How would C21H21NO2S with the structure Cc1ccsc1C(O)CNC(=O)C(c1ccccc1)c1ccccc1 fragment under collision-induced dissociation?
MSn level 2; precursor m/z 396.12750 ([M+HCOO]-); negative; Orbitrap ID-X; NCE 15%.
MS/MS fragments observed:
44.99766 776
167.08600 157 C13H11-
182.02723 565 C8H8NO2S-
252.10210 95 C16H14NO2-
350.12088 999 C21H20NO2S-
